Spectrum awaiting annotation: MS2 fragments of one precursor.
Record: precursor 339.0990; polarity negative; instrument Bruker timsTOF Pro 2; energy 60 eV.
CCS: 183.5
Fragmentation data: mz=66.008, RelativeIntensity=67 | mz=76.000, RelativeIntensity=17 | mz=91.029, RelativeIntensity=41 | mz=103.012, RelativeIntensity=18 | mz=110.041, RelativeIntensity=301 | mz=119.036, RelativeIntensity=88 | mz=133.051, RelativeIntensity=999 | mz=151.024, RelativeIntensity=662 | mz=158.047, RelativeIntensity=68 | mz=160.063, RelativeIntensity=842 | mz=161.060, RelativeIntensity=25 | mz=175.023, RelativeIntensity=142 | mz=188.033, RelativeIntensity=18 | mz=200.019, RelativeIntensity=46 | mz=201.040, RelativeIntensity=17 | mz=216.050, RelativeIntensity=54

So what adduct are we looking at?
[M-H]-
Suggest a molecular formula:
C14H12F4N6
Structural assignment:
Cc1cc(NCCc2ccc(F)cn2)n2nc(C(F)(F)F)nc2n1
